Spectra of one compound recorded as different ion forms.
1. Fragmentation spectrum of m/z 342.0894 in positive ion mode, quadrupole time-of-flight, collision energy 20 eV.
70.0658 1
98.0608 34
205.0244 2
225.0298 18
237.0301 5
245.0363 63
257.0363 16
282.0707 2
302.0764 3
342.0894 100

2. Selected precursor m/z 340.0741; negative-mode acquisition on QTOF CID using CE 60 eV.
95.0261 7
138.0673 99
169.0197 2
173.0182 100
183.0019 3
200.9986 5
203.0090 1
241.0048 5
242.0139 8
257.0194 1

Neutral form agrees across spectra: 341.0821 from 342.0894 as [M+H]+, 341.0814 from 340.0741 as [M-H]-.
Based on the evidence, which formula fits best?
C15H14F3N3OS
Can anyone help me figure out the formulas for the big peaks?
from the [M-H]- precursor, 241.0048 C10H4F3N2S-; 173.0182 C9H5N2S-
Best-matching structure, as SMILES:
O=C(Nc1nc(-c2ccccc2C(F)(F)F)cs1)C1CCNC1
